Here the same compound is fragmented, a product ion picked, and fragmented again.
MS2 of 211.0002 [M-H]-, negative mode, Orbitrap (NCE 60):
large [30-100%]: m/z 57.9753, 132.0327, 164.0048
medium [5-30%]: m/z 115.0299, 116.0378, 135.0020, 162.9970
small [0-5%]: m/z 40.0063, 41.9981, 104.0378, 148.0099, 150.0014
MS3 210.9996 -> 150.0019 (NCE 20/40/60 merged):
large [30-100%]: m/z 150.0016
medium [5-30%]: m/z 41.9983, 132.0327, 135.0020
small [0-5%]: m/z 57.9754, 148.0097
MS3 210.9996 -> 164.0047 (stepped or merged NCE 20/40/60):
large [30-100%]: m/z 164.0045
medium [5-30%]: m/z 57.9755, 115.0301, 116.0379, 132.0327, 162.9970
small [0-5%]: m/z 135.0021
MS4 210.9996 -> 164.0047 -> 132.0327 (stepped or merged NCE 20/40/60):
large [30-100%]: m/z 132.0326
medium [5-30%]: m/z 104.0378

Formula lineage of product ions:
C8H7N2OS2- -(CH3NS)-> C7H4NOS-
C8H7N2OS2- -(CH3S)-> C7H4N2OS- -(S)-> C7H4N2O-
- Based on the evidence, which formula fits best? C8H8N2OS2
- Proposed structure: CSC1=N[S+]([O-])c2ccccc2N1
